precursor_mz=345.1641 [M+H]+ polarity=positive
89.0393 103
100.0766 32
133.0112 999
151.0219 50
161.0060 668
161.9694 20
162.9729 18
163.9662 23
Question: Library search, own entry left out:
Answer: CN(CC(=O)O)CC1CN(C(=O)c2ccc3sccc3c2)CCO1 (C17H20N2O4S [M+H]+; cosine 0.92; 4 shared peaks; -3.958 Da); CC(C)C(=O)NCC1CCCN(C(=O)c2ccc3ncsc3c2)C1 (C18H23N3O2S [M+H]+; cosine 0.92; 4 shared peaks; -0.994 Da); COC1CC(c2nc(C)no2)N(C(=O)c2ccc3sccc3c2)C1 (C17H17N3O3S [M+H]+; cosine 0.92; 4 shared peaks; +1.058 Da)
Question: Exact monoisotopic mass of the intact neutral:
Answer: 344.1558
Question: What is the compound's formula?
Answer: C19H24N2O2S
Question: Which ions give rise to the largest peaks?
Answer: 161.0060 C9H5OS+; 133.0112 C8H5S+; 100.0766 C5H10NO+
Question: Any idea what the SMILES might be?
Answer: O=C(c1cccc2ccsc12)N1CCCC(CN2CCOCC2)C1
Question: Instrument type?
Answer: Bruker timsTOF Pro 2
Question: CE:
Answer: 60 eV
Question: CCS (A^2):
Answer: 177.0
